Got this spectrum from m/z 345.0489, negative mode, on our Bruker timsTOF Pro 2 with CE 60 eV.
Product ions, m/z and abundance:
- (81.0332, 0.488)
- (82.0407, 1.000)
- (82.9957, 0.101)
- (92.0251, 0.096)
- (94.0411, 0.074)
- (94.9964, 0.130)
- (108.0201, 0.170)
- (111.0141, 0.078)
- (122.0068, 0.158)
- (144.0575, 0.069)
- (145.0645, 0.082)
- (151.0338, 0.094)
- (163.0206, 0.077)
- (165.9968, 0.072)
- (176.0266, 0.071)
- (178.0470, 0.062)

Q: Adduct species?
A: [M-H]-
Q: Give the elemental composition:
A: C15H14N4O2S2
Q: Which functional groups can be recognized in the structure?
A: amide, thiophene, pyrazole
Q: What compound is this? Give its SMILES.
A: O=C(CNC(=O)c1ccsc1)Nc1ccnn1Cc1ccsc1
